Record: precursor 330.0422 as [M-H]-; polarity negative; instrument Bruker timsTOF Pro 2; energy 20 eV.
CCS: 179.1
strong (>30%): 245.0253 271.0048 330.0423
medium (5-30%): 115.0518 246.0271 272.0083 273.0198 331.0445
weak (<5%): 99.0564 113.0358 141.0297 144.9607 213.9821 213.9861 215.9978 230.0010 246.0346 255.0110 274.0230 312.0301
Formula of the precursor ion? C13H14Cl2N3O3-
Which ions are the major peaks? 271.0048 C11H9Cl2N2O2-; 245.0253 C10H11Cl2N2O-; 115.0518 C4H7N2O2-
Suggest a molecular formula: C13H15Cl2N3O3
Functional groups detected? amide, benzene ring, aryl chloride
Give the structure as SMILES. CNC(=O)C(=O)NCC(=O)NC(C)c1ccc(Cl)c(Cl)c1
